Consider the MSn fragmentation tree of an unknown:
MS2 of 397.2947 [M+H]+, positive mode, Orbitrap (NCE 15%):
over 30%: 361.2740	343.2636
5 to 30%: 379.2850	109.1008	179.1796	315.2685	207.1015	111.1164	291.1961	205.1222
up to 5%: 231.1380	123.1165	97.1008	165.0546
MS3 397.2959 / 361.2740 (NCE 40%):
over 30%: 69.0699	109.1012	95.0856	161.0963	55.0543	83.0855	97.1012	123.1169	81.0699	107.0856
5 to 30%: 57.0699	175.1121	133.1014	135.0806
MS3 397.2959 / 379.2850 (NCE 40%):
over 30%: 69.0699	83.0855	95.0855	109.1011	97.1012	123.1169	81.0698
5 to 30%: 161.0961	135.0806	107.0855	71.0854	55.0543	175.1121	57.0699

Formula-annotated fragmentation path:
C23H41O5+, minus H4O2 gives C23H37O3+
C23H41O5+, minus H2O gives C23H39O4+
formula: C23H40O5
smiles: CCC(C)CC(C)CC(CO)CC(C)C=C(C)C=C(CC(C)C(=O)O)C(=O)O
name: Radiclonic acid
